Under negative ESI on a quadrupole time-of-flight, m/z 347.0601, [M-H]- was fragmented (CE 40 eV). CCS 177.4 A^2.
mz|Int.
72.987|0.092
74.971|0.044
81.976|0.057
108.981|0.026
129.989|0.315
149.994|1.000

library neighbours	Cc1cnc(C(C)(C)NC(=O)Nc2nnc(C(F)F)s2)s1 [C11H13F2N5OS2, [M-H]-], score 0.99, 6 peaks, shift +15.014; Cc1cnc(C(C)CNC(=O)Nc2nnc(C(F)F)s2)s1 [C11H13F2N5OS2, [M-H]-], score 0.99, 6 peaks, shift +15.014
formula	C13H12F4N4OS
fragments	149.994 C3H2F2N3S-, 129.989 C3HFN3S-
smiles	CCC(NC(=O)Nc1nnc(C(F)F)s1)c1cc(F)ccc1F
